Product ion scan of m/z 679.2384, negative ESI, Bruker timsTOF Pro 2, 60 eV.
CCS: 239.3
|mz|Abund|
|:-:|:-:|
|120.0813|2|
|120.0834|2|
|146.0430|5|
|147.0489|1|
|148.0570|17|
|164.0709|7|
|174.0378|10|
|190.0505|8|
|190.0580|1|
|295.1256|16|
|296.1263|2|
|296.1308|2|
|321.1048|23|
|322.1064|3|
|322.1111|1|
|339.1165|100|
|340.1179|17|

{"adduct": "[2M-H]-", "formula": "C19H17FN2O3", "fragments": "321.1048 C19H14FN2O2-, 295.1256 C18H16FN2O-, 190.0505 C10H8NO3-, 164.0709 C9H10NO2-, 148.0570 C9H7FN-", "groups": "carboxylic acid; amide; benzene ring; indole; aryl fluoride", "smiles": "O=C(O)CCc1ccc(NC(=O)Cc2c[nH]c3ccc(F)cc23)cc1"}
